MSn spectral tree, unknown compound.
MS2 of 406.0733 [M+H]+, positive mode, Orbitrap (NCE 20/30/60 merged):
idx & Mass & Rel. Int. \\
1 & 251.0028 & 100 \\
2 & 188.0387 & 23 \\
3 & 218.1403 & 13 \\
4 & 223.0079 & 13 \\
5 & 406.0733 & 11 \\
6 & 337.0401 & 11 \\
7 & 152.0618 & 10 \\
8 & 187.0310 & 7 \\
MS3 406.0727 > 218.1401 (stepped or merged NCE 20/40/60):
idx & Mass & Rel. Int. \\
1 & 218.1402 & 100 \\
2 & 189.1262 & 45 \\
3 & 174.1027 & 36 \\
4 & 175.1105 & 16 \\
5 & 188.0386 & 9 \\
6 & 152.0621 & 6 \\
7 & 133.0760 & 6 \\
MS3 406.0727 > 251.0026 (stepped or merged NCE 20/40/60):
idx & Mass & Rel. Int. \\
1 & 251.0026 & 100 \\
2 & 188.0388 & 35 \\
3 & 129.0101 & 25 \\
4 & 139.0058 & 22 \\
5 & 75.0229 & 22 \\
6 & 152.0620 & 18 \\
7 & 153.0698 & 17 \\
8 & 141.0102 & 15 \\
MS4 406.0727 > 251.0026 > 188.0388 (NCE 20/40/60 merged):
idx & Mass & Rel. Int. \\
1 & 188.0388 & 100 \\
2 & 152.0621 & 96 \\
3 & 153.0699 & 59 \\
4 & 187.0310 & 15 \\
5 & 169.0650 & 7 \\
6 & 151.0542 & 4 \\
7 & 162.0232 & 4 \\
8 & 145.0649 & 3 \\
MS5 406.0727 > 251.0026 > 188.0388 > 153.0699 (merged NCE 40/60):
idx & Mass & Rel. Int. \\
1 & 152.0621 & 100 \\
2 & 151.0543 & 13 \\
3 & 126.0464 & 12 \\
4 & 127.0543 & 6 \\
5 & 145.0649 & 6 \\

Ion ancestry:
C19H18Cl2N3O3+ -(C6H9N3O2)-> C13H9Cl2O+
formula: C19H17Cl2N3O3
smiles: CC1COC(Cn2cncn2)(c2ccc(Oc3ccc(Cl)cc3)cc2Cl)O1
name: Difenoconazole
